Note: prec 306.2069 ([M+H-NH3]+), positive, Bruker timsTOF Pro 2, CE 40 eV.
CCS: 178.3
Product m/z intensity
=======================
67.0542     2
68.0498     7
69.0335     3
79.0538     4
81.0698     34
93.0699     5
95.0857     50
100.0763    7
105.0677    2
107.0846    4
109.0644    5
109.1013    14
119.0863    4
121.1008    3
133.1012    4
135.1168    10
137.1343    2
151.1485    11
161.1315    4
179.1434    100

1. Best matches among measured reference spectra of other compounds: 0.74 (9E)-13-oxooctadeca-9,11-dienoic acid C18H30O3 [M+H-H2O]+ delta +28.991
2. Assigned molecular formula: C18H30N2O3
3. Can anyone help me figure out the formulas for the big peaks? 179.1434 C12H19O+, 95.0857 C7H11+, 81.0698 C6H9+
4. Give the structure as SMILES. C1C(OC)CN(C(=O)C=C2CCC(C(C)(C)C)CC2)C1C(N)=O
